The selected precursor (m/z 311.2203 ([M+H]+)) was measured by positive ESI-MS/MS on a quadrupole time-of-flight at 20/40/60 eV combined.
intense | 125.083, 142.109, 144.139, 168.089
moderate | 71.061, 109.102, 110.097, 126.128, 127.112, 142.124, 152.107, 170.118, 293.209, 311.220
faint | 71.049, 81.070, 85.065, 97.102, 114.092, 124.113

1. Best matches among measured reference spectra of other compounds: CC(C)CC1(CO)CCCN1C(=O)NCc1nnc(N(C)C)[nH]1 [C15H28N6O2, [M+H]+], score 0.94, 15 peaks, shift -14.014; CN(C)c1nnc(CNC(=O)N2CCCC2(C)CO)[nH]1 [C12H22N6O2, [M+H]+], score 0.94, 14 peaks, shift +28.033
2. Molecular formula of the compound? C14H26N6O2
3. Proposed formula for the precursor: C14H27N6O2+
4. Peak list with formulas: 170.118 C9H16NO2+; 168.089 C6H10N5O+; 144.139 C8H18NO+; 142.109 C5H12N5+; 125.083 C5H9N4+
5. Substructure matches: alcohol; urea; pyrrolidine
6. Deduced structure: CCCC1(CO)CCCN1C(=O)NCc1nnc(N(C)C)[nH]1
